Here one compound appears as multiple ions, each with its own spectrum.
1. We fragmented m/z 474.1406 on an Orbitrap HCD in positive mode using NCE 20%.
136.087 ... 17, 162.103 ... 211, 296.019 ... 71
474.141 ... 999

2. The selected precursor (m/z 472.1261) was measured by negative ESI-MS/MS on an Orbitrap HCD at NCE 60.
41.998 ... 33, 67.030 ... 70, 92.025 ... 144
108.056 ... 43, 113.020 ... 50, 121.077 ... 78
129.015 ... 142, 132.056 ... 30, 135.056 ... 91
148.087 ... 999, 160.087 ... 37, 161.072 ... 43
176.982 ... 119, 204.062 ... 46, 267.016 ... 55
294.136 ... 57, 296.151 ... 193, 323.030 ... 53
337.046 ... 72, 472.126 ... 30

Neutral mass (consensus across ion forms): 473.1333 from 474.1406 as [M+H]+, 473.1334 from 472.1261 as [M-H]-
{"formula": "C22H21F2N5O3S", "fragments": "from the [M+H]+ precursor, 296.019 C13H8F2NO3S+, 162.103 C9H12N3+", "smiles": "Nc1nccc(C2CCCN(C(=O)c3cccc(NS(=O)(=O)c4ccc(F)c(F)c4)c3)C2)n1"}
